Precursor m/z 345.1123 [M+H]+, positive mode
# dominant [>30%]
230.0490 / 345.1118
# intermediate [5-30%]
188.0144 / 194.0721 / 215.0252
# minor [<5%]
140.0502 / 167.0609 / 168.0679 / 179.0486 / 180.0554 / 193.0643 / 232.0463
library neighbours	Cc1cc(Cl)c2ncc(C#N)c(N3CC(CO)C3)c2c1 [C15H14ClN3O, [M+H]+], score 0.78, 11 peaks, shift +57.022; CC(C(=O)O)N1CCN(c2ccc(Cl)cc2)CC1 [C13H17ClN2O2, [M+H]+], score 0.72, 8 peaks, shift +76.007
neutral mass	344.1040
formula	C17H17ClN4O2
precursor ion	C17H18ClN4O2+
fragments	230.0490 C12H9ClN3+; 194.0721 C12H8N3+; 167.0609 C11H7N2+
groups	amide, nitrile, benzene ring, pyridine, morpholine, aryl chloride
smiles	Cc1cc(Cl)c2ncc(C#N)c(NCC(=O)N3CCOCC3)c2c1
name	8-chloro-6-methyl-4-{[2-(morpholin-4-yl)-2-oxoethyl]amino}quinoline-3-carbonitrile
instrument	Bruker timsTOF Pro 2
collision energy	20/40/60 eV combined
